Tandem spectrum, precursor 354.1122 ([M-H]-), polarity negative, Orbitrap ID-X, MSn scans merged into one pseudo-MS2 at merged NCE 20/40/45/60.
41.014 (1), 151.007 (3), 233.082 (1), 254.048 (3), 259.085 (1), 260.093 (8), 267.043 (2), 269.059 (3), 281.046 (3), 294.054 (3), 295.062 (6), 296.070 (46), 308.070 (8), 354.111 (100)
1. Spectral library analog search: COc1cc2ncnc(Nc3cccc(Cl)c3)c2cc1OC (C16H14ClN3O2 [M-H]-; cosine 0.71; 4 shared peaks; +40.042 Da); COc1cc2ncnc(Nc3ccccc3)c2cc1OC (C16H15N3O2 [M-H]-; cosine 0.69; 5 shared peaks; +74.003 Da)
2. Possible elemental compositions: C18H26ClNS2 (-0.1 ppm), C18H18ClN5O (-1.4 ppm), C13H18ClF4N5 (+2.2 ppm), C14H19FN5O3P (-4.2 ppm); 38 CHNOPSFCl formulas within 5 ppm
3. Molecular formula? C18H18ClN5O
4. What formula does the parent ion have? C18H17ClN5O-
5. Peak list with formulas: 308.070 C16H11ClN5-; 296.070 C15H11ClN5-; 260.093 C15H10N5-
6. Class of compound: Benzenoids > Benzene and substituted derivatives > Aniline and substituted anilines
7. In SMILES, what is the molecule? OCCCNc1cc(-c2ccnc(Nc3cccc(Cl)c3)n2)ccn1
